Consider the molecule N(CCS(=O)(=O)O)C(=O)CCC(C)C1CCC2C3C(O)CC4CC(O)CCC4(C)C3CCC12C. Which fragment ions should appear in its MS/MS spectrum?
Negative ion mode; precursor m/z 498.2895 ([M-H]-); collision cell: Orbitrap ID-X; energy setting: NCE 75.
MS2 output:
strong (>30%): 79.9568 [O3S-] 106.9802 [C2H3O3S-] 124.0067 [C2H6NO3S-]
medium (5-30%): 80.9646 [HO3S-] 498.2879 [C26H44NO6S-]
weak (<5%): 94.9803 [CH3O3S-]
